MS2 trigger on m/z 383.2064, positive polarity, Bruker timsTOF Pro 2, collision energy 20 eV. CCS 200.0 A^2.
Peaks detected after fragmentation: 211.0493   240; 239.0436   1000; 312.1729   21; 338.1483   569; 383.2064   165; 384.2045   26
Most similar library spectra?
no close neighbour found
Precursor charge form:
[M+Na]+
Candidate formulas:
C19H28N4O3 (+2.9 ppm), C17H25FN8 (-4.0 ppm), C17H27F3N4O (+9.7 ppm), C18H33ClF4 (-9.8 ppm); 28 CHNOPSFCl formulas within 10 ppm
Give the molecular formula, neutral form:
C19H28N4O3
State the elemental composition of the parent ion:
C19H28N4NaO3+
What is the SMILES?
CCNC(=O)NC(=O)CNC(C(=O)N1CCC(C)CC1)c1ccccc1
